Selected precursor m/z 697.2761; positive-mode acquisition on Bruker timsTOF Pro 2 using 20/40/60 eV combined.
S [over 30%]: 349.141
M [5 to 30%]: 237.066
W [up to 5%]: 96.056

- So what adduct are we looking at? [2M+H]+
- Formula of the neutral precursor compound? C18H16N6O2
- Product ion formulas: 349.141 C18H17N6O2+, 237.066 C14H9N2O2+
- Give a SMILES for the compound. Cn1cnnc1CNC(=O)c1cc(-c2ccco2)nn1-c1ccccc1
